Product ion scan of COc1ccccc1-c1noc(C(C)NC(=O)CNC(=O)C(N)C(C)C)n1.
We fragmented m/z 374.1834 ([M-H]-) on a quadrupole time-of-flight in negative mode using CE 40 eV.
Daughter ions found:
strong, 30-100%	155.083 [C7H11N2O2-] 124.052 [C5H6N3O-] 172.110 [C7H14N3O2-] 223.120 [C10H15N4O2-]
medium, 5-30%	198.125 [C9H16N3O2-] 85.040 [C3H5N2O-] 223.125 113.041 125.036 [C5H5N2O2-] 125.072 [C6H9N2O-] 201.064 99.055 [C4H7N2O-]
weak, 0-5%	125.070 112.028 179.086
Collision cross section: 200.3
